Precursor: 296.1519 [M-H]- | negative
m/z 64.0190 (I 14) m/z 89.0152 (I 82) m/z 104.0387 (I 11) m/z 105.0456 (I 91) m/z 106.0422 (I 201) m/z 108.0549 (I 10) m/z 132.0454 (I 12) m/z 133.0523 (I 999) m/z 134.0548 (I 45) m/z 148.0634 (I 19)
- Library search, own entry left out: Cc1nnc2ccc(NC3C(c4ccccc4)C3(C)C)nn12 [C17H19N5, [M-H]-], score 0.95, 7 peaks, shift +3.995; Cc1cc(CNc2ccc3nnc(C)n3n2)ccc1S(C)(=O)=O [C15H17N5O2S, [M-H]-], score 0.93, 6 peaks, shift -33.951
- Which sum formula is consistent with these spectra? C16H19N5O
- Ring/double-bond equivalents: 10
- Compound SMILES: n1c(NC(CCCO)c2ccccc2)ccc2nnc(C)n12
- Instrument: Bruker timsTOF Pro 2
- CE: 60 eV
- Collision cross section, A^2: 171.9
